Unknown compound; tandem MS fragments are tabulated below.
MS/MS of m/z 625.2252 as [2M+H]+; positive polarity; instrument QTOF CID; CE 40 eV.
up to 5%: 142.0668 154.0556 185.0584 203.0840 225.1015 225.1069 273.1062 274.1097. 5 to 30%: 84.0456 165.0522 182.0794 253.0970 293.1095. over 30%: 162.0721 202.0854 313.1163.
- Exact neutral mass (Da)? 312.1086
- Formula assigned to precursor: C30H31F6N4O4+
- Which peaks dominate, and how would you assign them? 313.1163 C15H16F3N2O2+, 293.1095 C15H15F2N2O2+, 84.0456 C4H6NO+
- Composition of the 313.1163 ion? C15H16F3N2O2+
- Write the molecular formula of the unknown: C15H15F3N2O2
- How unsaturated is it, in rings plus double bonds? 8
- Key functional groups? amide, lactam, benzene ring, trifluoromethyl
- Give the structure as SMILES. C1CC(=O)NC1C(=O)NC1CC1c1ccccc1C(F)(F)F
